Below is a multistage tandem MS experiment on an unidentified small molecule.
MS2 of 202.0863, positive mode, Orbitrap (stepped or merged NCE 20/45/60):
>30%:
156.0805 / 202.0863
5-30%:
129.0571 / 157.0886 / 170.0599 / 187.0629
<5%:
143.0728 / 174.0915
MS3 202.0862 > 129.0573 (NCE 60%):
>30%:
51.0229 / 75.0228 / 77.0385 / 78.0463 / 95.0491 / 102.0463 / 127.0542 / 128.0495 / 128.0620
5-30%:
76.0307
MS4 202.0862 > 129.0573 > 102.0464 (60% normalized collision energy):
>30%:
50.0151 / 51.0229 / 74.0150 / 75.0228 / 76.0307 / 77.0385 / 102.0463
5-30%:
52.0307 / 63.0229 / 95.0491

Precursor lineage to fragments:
C12H12NO2+ -(C3H5O2)-> C9H7N+ -(CHN)-> C8H6+
ADDUCT	[M+H]+
FORMULA	C12H11NO2
NAME	2-(quinolin-3-yl)propanoic acid
SMILES	CC(C(=O)O)c1cnc2ccccc2c1
